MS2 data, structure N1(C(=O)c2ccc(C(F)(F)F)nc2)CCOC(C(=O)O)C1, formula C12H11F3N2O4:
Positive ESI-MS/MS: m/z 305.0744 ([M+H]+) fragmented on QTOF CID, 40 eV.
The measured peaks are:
Mz = [86.061,127.023,128.031,146.022,148.038,155.017,156.026,174.017,176.032,195.037,259.069,277.081]
rel = [27,50,150,651,26,113,111,1000,370,37,25,21]
assignment = ["C4H8NO+","C6H3F2N+","C6H4F2N+","C6H3F3N+","C6H5F3N+","C7H3F2NO+","","C7H3F3NO+","C7H5F3NO+","C9H5F2N2O+","C11H10F3N2O2+","C11H12F3N2O3+"]
